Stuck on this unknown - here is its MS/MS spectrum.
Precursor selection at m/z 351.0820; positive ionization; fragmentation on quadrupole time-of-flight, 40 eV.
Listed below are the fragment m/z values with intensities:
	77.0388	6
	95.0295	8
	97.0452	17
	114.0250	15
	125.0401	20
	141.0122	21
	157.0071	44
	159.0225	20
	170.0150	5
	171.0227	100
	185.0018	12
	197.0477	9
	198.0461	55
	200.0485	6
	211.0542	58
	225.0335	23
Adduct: [M+H]+
Formula: C16H15FN2O4S
Smiles: n1c(NC(=O)COc2ccccc2F)sc(C(=O)OCC=C)c1C
Name: prop-2-en-1-yl 2-[2-(2-fluorophenoxy)acetamido]-4-methyl-1,3-thiazole-5-carboxylate
